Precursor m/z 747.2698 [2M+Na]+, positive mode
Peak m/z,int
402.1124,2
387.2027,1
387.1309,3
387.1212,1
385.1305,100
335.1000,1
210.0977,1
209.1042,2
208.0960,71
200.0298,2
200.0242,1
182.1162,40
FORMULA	C17H22N4O3S
FRAGMENTS	385.1305 C17H22N4NaO3S+, 182.1162 C8H17NNaO2+
SMILES	CCC(CC)(CC(=O)OC)NC(=O)Nc1nc(-c2ccccc2)ns1
NAME	methyl 3-ethyl-3-{[(3-phenyl-1,2,4-thiadiazol-5-yl)carbamoyl]amino}pentanoate
INSTRUMENT	Bruker timsTOF Pro 2
COLLISION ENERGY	40 eV
CCS	263.3
